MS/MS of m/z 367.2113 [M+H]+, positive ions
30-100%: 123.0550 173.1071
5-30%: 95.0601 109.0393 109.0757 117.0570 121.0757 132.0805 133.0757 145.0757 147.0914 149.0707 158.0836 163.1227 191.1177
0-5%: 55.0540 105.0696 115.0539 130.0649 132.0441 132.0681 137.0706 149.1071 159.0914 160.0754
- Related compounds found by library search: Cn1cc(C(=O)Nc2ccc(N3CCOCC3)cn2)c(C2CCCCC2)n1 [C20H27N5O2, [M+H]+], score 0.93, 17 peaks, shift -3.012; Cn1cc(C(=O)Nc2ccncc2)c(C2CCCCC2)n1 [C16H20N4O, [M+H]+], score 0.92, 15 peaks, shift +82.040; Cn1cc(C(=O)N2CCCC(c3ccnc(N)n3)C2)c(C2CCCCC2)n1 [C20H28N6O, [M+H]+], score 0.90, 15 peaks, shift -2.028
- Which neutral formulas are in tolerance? C14H23FN10O (0.0 ppm), C18H30ClF3N2 (-2.6 ppm), C21H31FO2S (+3.1 ppm), C13H27F5N4O2 (-3.8 ppm), C21H26N4O2 (-4.2 ppm); 21 CHNOPSFCl formulas within 5 ppm
- Assigned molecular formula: C21H26N4O2
- Identify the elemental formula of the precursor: C21H27N4O2+
- Determine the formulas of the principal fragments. 191.1177 C11H15N2O+; 173.1071 C11H13N2+; 132.0805 C9H10N+; 123.0550 C6H7N2O+; 95.0601 C5H7N2+
- Which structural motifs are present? amide, lactam, benzene ring, pyrazole
- Please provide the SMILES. c1ccc2c(c1)C(CCNC(=O)c1cn(C)nc1C1CCCCC1)C(=O)N2
- Which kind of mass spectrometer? Orbitrap ID-X
- Which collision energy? NCE 60%
